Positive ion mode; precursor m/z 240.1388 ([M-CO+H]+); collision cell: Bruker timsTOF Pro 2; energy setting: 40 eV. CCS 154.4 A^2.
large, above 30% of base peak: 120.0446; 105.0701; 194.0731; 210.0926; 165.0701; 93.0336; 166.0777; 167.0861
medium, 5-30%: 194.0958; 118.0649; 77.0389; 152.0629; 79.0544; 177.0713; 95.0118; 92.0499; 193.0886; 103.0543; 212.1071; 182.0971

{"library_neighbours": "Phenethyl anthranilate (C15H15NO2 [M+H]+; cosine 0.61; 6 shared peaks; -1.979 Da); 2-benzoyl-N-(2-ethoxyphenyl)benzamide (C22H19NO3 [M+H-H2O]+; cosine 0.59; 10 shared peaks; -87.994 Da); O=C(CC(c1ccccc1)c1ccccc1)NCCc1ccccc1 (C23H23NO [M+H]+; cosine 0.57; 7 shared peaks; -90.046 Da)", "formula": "C17H17NO2", "groups": "amide, benzene ring", "smiles": "CCOc1ccccc1NC(=O)C1Cc2ccccc21"}
